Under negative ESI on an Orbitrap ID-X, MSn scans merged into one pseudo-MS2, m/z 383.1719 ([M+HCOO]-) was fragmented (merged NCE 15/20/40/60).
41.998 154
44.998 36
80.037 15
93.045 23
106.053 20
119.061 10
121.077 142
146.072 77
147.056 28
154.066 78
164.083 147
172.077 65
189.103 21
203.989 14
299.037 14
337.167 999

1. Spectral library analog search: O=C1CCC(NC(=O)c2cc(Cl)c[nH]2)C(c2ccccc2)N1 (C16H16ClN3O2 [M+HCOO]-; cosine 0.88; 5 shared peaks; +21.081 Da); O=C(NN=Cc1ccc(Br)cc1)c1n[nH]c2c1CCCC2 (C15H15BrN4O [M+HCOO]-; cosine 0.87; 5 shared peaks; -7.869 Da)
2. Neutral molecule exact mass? 338.1743
3. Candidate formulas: C16H26ClF3N2 (+0.1 ppm), C19H30OS2 (-0.3 ppm), C19H22N4O2 (-1.7 ppm); 20 CHNOPSFCl formulas within 5 ppm
4. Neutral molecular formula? C19H22N4O2
5. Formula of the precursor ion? C20H23N4O4-
6. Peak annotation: 337.167 C19H21N4O2-, 164.083 C8H10N3O-, 154.066 C11H8N-, 121.077 C7H9N2-, 41.998 CNO-
7. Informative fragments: 41.998 = cyanate
8. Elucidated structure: C1Cc2nccn2CC1C(=O)NC(CO)Cc1c[nH]c2ccccc12
